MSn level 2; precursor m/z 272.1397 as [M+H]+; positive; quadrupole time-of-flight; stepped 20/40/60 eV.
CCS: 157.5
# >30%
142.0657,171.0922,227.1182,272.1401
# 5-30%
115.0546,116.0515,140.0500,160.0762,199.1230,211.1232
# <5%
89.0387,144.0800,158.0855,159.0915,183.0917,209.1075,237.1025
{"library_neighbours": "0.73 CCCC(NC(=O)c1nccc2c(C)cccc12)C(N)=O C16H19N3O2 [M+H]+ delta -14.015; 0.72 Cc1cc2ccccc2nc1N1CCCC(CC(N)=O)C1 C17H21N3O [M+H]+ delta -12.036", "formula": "C15H17N3O2", "precursor_ion": "C15H18N3O2+", "smiles": "Cc1cc2ccccc2nc1N1CCC(O)(C(N)=O)C1", "name": "3-hydroxy-1-(3-methylquinolin-2-yl)pyrrolidine-3-carboxamide"}
